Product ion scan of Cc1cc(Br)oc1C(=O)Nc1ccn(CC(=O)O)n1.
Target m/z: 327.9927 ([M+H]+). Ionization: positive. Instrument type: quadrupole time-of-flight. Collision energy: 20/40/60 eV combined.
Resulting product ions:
STRONG: [122.035 [C5H4N3O+] 327.994 [C11H11BrN3O4+]]
MEDIUM: [130.948 [C4H4Br+] 132.965 [C4H6Br+] 160.960 [C5H6BrO+] 168.042 [C6H6N3O3+] 186.939 [C6H4BrO2+]]
Collision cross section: 166.3
